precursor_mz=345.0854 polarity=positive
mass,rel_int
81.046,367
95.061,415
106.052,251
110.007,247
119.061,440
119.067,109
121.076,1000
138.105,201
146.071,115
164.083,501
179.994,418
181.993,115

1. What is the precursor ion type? [M+H]+
2. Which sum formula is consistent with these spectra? C16H16N4OS2
3. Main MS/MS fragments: 179.994 C8H6NS2+; 164.083 C8H10N3O+; 121.076 C7H9N2+; 119.061 C7H7N2+; 95.061 C5H7N2+
4. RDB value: 11
5. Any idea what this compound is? N-{5H,6H,7H,8H-imidazo[1,2-a]pyridin-6-yl}-2-[2-(thiophen-3-yl)-1,3-thiazol-4-yl]acetamide
6. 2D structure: O=C(Cc1csc(-c2ccsc2)n1)NC1CCc2nccn2C1
7. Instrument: Bruker timsTOF Pro 2
8. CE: 60 eV
